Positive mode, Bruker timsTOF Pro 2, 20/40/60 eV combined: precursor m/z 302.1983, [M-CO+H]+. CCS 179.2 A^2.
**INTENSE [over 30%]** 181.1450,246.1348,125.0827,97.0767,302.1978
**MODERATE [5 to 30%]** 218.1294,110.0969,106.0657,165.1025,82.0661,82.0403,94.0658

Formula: C17H23N5O2
Precursor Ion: C16H24N5O+
Rdbe: 9
Smiles: COC1CCN(C(=O)Nc2cnn(-c3ccncc3)c2)CC1(C)C
